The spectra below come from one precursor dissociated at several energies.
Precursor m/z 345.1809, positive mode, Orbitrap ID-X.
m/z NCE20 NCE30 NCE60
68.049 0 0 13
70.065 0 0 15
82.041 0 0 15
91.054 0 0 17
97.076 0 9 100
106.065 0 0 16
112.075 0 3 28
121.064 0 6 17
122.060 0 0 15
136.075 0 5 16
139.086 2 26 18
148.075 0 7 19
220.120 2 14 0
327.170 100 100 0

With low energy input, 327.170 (C19H23N2O3+) is the prominent product ion; with high energy input, 97.076 (C5H9N2+) is.
Adduct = [M+H]+
Fragments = 327.170 C19H23N2O3+; 220.120 C12H16N2O2+; 148.075 C9H10NO+; 139.086 C7H11N2O+; 136.075 C8H10NO+; 122.060 C7H8NO+; 121.064 C8H9O+; 112.075 C6H10NO+
Formula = C19H24N2O4
Smiles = Cc1ccccc1OCC(=O)N1CCN(CC(O)c2ccco2)CC1
